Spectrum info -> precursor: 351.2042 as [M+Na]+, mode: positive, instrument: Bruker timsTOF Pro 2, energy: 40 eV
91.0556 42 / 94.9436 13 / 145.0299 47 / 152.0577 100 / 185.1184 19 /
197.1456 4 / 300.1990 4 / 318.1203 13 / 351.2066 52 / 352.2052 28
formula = C20H28N2O2
precursor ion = C20H28N2NaO2+
rdbe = 8
groups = amide; benzene ring; piperidine
smiles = CC(=O)N1CCCC(C(=O)N2CCc3c(cccc3C(C)C)C2)C1
name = 1-{3-[5-(propan-2-yl)-1,2,3,4-tetrahydroisoquinoline-2-carbonyl]piperidin-1-yl}ethan-1-one
